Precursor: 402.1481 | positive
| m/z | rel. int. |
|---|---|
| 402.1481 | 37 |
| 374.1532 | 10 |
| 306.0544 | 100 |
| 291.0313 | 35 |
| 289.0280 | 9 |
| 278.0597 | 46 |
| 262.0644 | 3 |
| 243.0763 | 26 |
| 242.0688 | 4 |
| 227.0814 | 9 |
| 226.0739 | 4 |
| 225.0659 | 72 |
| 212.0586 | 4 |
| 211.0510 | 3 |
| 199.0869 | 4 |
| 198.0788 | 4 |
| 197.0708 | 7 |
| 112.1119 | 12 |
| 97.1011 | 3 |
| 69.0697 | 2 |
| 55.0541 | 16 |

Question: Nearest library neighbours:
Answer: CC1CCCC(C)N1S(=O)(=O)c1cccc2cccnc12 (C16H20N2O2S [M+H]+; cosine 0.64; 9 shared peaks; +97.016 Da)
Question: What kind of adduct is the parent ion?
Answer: [M+H]+
Question: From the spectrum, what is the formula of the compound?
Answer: C20H23N3O4S
Question: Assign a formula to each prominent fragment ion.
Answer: 374.1532 C19H24N3O3S+; 306.0544 C13H12N3O4S+; 289.0280 C13H9N2O4S+; 278.0597 C12H12N3O3S+; 227.0814 C13H11N2O2+; 225.0659 C13H9N2O2+; 112.1119 C7H14N+; 55.0541 C4H7+
Question: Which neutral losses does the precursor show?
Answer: CO (carbon monoxide) to 374.1532
Question: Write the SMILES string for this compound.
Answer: CN1C(=O)c2cc(S(=O)(=O)NC3CCCCCC3)ccc2Oc2cccnc21
Question: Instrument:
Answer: Orbitrap ID-X
Question: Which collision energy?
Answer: NCE 45
